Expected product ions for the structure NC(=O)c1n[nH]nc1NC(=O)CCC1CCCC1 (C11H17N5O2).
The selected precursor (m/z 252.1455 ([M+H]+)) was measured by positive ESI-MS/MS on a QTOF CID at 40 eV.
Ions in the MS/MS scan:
69.0710 33 C5H9+
77.0392 186 C6H5+
79.0551 900 C6H7+
81.0707 216 C6H9+
91.0549 100 C7H7+
95.0855 24 C7H11+
97.1020 63 C7H13+
105.0716 47 C8H9+
107.0863 290 C8H11+
111.0309 999 C3H3N4O+
125.0974 34 C8H13O+
128.0574 67 C3H6N5O+
Collision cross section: 162.7
